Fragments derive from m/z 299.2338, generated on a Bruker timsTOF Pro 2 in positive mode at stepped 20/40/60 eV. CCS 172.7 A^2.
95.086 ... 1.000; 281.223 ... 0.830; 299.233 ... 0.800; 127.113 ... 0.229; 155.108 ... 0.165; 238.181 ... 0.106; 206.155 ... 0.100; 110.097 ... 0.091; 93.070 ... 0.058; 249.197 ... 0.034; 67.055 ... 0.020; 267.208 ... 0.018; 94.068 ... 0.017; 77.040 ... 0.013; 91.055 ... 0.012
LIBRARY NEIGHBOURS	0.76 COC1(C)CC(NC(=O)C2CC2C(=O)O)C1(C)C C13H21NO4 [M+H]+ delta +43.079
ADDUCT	[M+H]+
FORMULA	C16H30N2O3
FRAGMENTS	281.223 C16H29N2O2+, 238.181 C14H24NO2+, 155.108 C9H15O2+, 127.113 C8H15O+, 95.086 C7H11+
SMILES	COCCC1(C(=O)NCC2(O)CCN(C)CC2)CCCC1
NAME	N-[(4-hydroxy-1-methylpiperidin-4-yl)methyl]-1-(2-methoxyethyl)cyclopentane-1-carboxamide
